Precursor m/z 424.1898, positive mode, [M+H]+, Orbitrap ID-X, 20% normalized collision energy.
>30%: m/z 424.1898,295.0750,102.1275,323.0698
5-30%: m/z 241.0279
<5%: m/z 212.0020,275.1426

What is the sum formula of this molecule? C20H29N3O5S. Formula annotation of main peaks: 323.0698 C14H15N2O5S+; 295.0750 C13H15N2O4S+; 102.1275 C6H16N+. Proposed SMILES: CCCN(CCC)C(=O)C1CCN(S(=O)(=O)c2ccc3c(c2)NC(=O)CO3)CC1.
